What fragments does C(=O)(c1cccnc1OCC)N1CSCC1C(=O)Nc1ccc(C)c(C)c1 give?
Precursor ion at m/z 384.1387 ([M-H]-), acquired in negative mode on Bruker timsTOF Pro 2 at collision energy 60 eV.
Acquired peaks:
    84.9760=0.79
    94.0306=0.56
    120.0821=1.00
    134.0624=0.02
    145.0437=0.02
    163.0518=0.14
    176.0220=0.03
    206.0634=0.05
    241.0979=0.03
